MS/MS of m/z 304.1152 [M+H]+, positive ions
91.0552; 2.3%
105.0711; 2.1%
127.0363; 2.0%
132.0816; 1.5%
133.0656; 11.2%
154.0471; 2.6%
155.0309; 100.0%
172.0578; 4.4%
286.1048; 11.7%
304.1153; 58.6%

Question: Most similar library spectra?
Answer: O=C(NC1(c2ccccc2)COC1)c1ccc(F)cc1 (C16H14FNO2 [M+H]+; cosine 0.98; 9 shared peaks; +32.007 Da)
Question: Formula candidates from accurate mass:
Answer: C14H16F3NO3 (-1.0 ppm), C17H15F2NO2 (+2.8 ppm), C10H23FNO4PS (+3.2 ppm), C7H22ClN7S2 (+4.2 ppm), C12H16ClF2N5 (+5.6 ppm); 40 CHNOPSFCl formulas within 10 ppm
Question: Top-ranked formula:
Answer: C17H15F2NO2
Question: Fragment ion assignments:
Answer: 286.1048 C17H14F2NO+; 172.0578 C8H8F2NO+; 155.0309 C8H5F2O+
Question: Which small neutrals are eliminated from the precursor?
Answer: H2O (water) to 286.1048
Question: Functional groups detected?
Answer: amide, benzene ring
Question: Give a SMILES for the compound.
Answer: O=C(NC1(c2ccccc2)COC1)c1ccc(C(F)F)cc1
Question: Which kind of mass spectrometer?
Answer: Bruker timsTOF Pro 2
Question: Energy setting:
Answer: 20 eV
Question: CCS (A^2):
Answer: 170.2
